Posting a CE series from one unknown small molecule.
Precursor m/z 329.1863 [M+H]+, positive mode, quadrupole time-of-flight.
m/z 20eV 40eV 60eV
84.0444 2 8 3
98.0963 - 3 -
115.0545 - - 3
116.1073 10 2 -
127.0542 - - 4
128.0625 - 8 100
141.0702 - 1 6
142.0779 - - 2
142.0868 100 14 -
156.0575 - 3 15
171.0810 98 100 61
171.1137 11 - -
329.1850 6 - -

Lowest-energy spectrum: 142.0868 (C7H12NO2+) on top. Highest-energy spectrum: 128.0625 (C10H8+) on top.
FRAGMENTS	171.1137 C8H15N2O2+; 171.0810 C12H11O+; 156.0575 C11H8O+; 142.0868 C7H12NO2+; 128.0625 C10H8+
FORMULA	C19H24N2O3
SMILES	COc1ccc2cc(CNC(=O)N3CC(C)OC(C)C3)ccc2c1
